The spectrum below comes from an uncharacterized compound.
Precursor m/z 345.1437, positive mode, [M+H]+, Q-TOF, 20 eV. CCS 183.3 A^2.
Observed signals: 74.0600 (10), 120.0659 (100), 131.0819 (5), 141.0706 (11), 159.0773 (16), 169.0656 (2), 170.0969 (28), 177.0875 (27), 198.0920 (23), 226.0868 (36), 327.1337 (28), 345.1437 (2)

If [M+H]+ is correct, the neutral compound is 345.1437 - 1.0073 = 344.1364 Da.
formula_candidates=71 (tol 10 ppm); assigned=C18H20N2O5; error=-2.3 ppm; rdbe=10
Reading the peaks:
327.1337 C18H19N2O4+, loss of water (H2O)
226.0868 C14H12NO2+, loss of C4H9NO3
177.0875 C6H13N2O4+, loss of C12H8O
170.0969 C12H12N+, loss of C6H9NO5
120.0659 C4H10NO3+, loss of C14H11NO2
Structural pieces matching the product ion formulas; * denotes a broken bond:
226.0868 *C(=O)CNC(=O)Cc1cccc2ccccc12
177.0875 *NCC(=O)NCC(C)(O)C(=O)O
120.0659 *NCC(C)(O)C(=O)O
These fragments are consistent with 2-hydroxy-2-methyl-3-{2-[2-(naphthalen-1-yl)acetamido]acetamido}propanoic acid, C18H20N2O5 (c1cccc2c(CC(=O)NCC(=O)NCC(C)(O)C(=O)O)cccc12).
